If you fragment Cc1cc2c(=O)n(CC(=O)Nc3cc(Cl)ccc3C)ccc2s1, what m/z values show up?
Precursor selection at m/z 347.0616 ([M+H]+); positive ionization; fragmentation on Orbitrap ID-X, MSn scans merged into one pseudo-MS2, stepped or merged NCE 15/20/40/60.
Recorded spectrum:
44.979 39
104.049 93 C7H6N+
121.011 70
122.006 71 C6H4NS+
148.021 798 C8H6NS+
166.032 999 C8H8NOS+
178.032 996 C9H8NOS+
206.027 651 C10H8NO2S+
